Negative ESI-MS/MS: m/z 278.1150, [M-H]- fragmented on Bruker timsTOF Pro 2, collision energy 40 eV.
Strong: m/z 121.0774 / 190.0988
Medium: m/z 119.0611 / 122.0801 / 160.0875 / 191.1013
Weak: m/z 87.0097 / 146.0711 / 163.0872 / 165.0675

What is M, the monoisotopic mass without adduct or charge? 279.1219
Looking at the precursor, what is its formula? C13H16N3O4-
Determine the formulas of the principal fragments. 190.0988 C10H12N3O-; 121.0774 C7H9N2-; 119.0611 C7H7N2-
What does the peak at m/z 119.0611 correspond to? C7H7N2-
If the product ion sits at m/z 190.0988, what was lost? C3H4O3
Provide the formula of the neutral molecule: C13H17N3O4
Ring/double-bond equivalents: 7
Structural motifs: carboxylic acid, amide, morpholine, pyrazole
Structure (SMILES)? C1CN(C(=O)c2n[nH]c3c2CCCC3)CC(C(=O)O)O1
